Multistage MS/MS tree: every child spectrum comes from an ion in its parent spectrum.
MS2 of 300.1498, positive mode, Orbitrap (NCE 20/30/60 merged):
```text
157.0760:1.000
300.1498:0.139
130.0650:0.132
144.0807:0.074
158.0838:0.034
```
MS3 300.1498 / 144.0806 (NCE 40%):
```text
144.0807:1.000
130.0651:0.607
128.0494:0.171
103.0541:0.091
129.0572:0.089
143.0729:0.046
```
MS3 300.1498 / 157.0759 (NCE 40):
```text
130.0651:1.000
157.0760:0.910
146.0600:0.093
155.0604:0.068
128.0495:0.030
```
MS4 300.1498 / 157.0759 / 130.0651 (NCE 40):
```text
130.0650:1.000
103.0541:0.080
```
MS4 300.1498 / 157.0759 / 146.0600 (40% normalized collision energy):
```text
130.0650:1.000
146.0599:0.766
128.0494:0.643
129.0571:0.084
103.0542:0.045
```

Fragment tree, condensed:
C20H18N3+, minus C10H8N2 gives C10H10N+
C20H18N3+, minus C10H9N gives C10H9N2+, minus CHN gives C9H8N+
How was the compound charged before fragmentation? [M+H]+. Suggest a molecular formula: C20H17N3. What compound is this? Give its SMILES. c1cc2ccccc2nc1CNCc1ccc2ccccc2n1. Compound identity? bis(quinolylmethyl)amine.
